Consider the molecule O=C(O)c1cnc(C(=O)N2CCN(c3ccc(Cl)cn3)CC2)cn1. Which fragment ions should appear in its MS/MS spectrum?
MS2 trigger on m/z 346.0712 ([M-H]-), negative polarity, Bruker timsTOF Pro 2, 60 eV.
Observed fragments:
106.0174 100
127.0064 69 C5H4ClN2-
119.0245 41 C6H3N2O-
121.0434 28
105.0456 27 C6H5N2-
148.0515 24 C7H6N3O-
104.0379 11 C6H4N2-
141.0215 11
